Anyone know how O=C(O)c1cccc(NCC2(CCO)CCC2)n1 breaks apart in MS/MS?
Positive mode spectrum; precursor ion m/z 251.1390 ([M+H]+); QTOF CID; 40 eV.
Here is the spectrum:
66.0343	4 (C4H4N+)
67.0549	15 (C5H7+)
77.0391	6 (C6H5+)
78.0354	4 (C5H4N+)
91.0547	6 (C7H7+)
93.0451	100 (C5H5N2+)
95.0859	37 (C7H11+)
105.0451	21 (C6H5N2+)
121.0401	11 (C6H5N2O+)
133.0400	3 (C7H5N2O+)
159.0922	4 (C10H11N2+)
187.0871	9 (C11H11N2O+)
